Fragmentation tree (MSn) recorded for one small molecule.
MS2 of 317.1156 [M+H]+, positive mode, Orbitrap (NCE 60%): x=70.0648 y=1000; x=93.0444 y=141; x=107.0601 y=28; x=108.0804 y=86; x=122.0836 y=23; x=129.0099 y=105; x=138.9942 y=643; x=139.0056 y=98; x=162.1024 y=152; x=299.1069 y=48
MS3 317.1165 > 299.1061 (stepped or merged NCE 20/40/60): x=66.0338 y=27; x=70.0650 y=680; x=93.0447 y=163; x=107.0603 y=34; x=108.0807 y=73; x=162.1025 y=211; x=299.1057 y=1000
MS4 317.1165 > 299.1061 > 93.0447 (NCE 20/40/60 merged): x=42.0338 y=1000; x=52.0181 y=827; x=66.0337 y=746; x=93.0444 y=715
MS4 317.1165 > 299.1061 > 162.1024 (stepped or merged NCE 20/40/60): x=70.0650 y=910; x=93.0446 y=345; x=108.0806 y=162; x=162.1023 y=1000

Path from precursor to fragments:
C16H18ClN4O+ -(H2O)-> C16H16ClN4+ -(C11H11ClN2)-> C5H5N2+
C16H18ClN4O+ -(H2O)-> C16H16ClN4+ -(C7H4ClN)-> C9H12N3+
FORMULA	C16H17ClN4O
SMILES	O=C(NCc1nccc(N2CCCC2)n1)c1cccc(Cl)c1
